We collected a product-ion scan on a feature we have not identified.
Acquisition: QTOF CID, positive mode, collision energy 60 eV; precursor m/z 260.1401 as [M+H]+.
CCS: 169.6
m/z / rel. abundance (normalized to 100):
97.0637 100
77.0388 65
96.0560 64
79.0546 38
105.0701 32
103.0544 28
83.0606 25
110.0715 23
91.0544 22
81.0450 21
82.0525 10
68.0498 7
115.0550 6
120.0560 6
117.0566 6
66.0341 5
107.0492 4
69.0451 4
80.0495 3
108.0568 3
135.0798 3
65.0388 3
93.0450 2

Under [M+H]+, neutral M equals 260.1401 - 1.0073 = 259.1328 Da.
Candidates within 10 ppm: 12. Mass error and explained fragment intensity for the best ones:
C11H18FN3O3 -1.5 ppm, 90%
C14H17N3O2 +2.9 ppm, 100%
C9H18ClN7 +6.2 ppm, 90%
C7H14FN9O +8.8 ppm, 100%
Parsimony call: C14H17N3O2 (+2.9 ppm, RDBE 8) beats C7H14FN9O, which covers the fragments equally but needs more heteroatom kinds.
Top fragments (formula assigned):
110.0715 C5H8N3+, loss of C9H10O2
105.0701 C8H9+, loss of C6H9N3O2
103.0544 C8H7+, loss of C6H11N3O2
96.0560 C4H6N3+, loss of C10H12O2
91.0544 C7H7+, loss of C7H11N3O2
83.0606 C4H7N2+, loss of C10H11NO2
81.0450 C4H5N2+, loss of C10H13NO2
79.0546 C6H7+, loss of C8H11N3O2
77.0388 C6H5+, loss of C8H13N3O2; phenyl
Parts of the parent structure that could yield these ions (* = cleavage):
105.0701 *c1cc(C)cc(C)c1
103.0544 *c1cc(C)cc(C)c1
96.0560 *Nc1cc(C)n[nH]1
83.0606 *c1cc(C)n[nH]1
The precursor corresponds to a C14H17N3O2 species with structure Cc1cc(C)cc(OCC(=O)Nc2cc(C)n[nH]2)c1.
